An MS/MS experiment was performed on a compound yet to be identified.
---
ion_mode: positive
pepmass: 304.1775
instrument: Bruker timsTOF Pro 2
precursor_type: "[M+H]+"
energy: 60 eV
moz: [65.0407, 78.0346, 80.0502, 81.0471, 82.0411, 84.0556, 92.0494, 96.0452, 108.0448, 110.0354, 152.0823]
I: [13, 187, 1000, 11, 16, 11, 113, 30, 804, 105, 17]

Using [M+H]+, the arithmetic 304.1775 - 1.0073 gives 303.1702 Da for M.
Accurate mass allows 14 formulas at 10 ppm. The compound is C15H21N5O2 (+2.3 ppm, 8 rings plus double bonds).
Fragment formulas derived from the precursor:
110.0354 C4H4N3O+, loss of C11H18N2O
108.0448 C6H6NO+, loss of C9H16N4O
92.0494 C6H6N+, loss of C9H16N4O2
80.0502 C5H6N+, loss of C10H16N4O2
78.0346 C5H4N+, loss of C10H18N4O2
We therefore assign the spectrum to CCCn1cc(NC(=O)NCc2cccnc2OCC)cn1, a compound of formula C15H21N5O2.
